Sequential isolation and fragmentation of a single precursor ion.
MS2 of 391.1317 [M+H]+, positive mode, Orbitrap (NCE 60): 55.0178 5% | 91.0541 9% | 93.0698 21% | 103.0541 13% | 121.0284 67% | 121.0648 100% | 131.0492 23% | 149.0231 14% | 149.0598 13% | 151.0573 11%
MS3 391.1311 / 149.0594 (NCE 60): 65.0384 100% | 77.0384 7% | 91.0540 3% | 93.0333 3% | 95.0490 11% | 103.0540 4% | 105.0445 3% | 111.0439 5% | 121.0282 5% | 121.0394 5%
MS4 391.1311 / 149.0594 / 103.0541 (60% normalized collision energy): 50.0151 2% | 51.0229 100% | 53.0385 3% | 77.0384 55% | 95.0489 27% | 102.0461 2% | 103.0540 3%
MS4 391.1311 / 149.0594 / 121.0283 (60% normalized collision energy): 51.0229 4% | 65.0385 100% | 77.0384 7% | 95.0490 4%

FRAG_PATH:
C19H23N2O5S+, minus C10H14N2O3S gives C9H9O2+, minus CH2O2 gives C8H7+
C19H23N2O5S+, minus C10H14N2O3S gives C9H9O2+, minus C2H4 gives C7H5O2+
{"formula": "C19H22N2O5S", "smiles": "CCOc1ccccc1C(=O)Nc1cc(N2CCCS2(=O)=O)ccc1OC"}
